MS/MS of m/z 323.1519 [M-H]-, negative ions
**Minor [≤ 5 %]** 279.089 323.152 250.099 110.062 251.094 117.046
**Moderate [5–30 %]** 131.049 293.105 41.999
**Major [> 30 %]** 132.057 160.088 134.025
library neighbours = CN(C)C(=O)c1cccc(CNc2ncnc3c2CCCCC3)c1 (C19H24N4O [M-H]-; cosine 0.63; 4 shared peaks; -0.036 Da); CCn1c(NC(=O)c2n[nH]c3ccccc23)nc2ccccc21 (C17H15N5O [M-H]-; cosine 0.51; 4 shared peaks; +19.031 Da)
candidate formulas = C10H22ClFN8O (+0.8 ppm), C18H20N4O2 (+1.7 ppm), C14H25FO7 (+2.3 ppm), C16H25N2O3P (-3.4 ppm), C13H21ClN8 (+4.3 ppm); 17 CHNOPSFCl formulas within 5 ppm
formula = C18H20N4O2
smiles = CCOc1cccc(NC(=O)c2cc3cnn(CC)c3nc2C)c1
instrument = Orbitrap ID-X
collision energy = NCE 45%
